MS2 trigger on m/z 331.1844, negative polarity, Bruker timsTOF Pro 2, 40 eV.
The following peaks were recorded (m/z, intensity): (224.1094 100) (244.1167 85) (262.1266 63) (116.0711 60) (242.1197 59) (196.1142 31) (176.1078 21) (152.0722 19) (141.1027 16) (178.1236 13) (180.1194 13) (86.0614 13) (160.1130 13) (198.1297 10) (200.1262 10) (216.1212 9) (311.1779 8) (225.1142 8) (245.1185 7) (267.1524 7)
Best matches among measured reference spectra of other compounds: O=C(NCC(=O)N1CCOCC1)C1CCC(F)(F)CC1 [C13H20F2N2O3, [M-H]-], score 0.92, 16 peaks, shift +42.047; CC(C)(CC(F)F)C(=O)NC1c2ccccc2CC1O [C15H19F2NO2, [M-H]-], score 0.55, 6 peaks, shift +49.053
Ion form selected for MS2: [M-H]-
Formula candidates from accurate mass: C16H26F2N2O3 (+1.6 ppm), C12H25FN8S (+3.0 ppm), C11H27ClF2N6O (+4.2 ppm), C19H25FN2O2 (+5.0 ppm), C14H26ClFN6 (+7.6 ppm); 28 CHNOPSFCl formulas within 10 ppm
Formula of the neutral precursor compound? C16H26F2N2O3
What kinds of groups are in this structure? amide; morpholine
What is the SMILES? CC(C)C(NC(=O)C1CCC(F)(F)CC1)C(=O)N1CCOCC1
